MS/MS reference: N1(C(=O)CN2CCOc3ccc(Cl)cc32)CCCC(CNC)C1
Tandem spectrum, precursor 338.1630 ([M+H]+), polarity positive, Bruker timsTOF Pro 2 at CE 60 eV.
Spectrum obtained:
- above 30% of base peak: 154.0061 [C7H5ClNO+],182.0372 [C9H9ClNO+]
- 5-30%: 99.0002 [C5H4Cl+],126.9951 [C6H4ClO+],141.0104 [C7H6ClO+],146.0611 [C9H8NO+]
- below 5%: 91.0548 [C7H7+],119.0729 [C8H9N+],126.0115 [C6H5ClN+],167.0136
